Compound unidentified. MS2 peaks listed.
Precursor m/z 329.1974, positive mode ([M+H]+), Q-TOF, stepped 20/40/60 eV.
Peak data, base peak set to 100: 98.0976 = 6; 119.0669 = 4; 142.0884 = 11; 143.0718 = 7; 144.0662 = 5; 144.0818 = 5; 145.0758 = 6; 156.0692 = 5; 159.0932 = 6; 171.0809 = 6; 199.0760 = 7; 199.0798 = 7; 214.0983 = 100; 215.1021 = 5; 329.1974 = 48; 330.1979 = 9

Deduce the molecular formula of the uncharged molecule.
C18H24N4O2
Structure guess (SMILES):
c1nn(-c2ccc(C)cc2C)cc1NC(=O)N1CCC(C)(O)CC1
Structure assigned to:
N-[1-(2,4-dimethylphenyl)-1H-pyrazol-4-yl]-4-hydroxy-4-methylpiperidine-1-carboxamide
